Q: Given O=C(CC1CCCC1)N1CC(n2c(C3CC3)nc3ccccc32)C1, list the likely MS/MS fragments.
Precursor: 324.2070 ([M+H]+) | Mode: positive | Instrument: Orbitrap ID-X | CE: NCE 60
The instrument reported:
m/e  Int.
56.0492  100
83.0852  53
55.0540  24
159.0916  22
185.1076  7
111.0802  3
169.0761  3
